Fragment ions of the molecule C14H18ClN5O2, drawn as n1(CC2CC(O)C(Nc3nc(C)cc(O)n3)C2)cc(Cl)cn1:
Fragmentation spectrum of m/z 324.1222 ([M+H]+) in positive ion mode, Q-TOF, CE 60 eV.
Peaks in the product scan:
M/Z:
77.039, 126.067, 79.055, 109.040, 108.057, 83.061, 122.061, 103.007, 115.007, 67.029, 94.066, 96.081, 176.083, 80.050, 150.066, 119.061, 97.066, 162.067, 138.068
I(rel):
100, 95, 67, 55, 31, 26, 23, 17, 12, 11, 9, 9, 9, 8, 8, 7, 6, 6, 6
annotation:
C6H5+, C5H8N3O+, C6H7+, C5H5N2O+, -, C4H7N2+, C7H8NO+, C3H4ClN2+, C4H4ClN2+, C3H3N2+, C6H8N+, C6H10N+, -, C5H6N+, C7H8N3O+, -, C6H9O+, C8H8N3O+, -
